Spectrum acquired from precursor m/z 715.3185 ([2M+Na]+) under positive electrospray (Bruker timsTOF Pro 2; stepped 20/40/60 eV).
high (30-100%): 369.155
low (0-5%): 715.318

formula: C17H22N4O4
